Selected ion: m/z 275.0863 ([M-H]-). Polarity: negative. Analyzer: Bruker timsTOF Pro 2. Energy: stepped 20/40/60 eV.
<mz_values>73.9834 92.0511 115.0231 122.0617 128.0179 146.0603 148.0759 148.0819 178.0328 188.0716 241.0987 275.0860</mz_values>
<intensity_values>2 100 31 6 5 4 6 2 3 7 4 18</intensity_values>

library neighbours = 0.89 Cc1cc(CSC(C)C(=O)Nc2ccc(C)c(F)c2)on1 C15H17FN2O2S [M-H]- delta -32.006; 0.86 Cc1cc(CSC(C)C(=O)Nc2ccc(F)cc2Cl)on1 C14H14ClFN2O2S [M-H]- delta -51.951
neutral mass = 276.0932
candidate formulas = C22H12 (-1.2 ppm), C14H16N2O2S (+1.2 ppm), C10H19ClF2O4 (-1.5 ppm), C12H18FO4P (+3.3 ppm), C8H19Cl2FN4O (+5.7 ppm); 36 CHNOPSFCl formulas within 10 ppm
formula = C14H16N2O2S
precursor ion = C14H15N2O2S-
fragments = 148.0759 C9H10NO-, 146.0603 C9H8NO-, 128.0179 C5H6NOS-, 122.0617 C7H8NO-, 92.0511 C6H6N-
smiles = Cc1cc(CSC(C)C(=O)Nc2ccccc2)on1
